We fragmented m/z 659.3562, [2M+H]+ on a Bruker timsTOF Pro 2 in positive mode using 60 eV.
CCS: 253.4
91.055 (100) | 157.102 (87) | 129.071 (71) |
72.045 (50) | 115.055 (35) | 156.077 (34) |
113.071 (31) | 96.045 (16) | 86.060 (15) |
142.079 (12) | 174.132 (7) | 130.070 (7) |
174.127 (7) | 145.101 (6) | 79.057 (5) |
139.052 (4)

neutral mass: 329.1739
formula: C18H23N3O3
fragments: 157.102 C12H13+, 156.077 C6H10N3O2+, 142.079 C11H10+, 129.071 C10H9+, 115.055 C9H7+, 113.071 C5H9N2O+, 96.045 C5H6NO+, 91.055 C7H7+
diagnostic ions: 91.055 = benzyl/tropylium
rdbe: 9
smiles: c1ccc(C(NC(=O)Nc2c(C)noc2C)C2(CO)CCC2)cc1
name: 3-(3,5-dimethyl-1,2-oxazol-4-yl)-1-{[1-(hydroxymethyl)cyclobutyl](phenyl)methyl}urea
